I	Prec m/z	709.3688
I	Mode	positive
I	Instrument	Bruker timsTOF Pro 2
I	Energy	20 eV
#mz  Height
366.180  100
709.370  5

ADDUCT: [2M+Na]+
FORMULA: C19H25N3O3
FRAGMENTS: 366.180 C19H25N3NaO3+
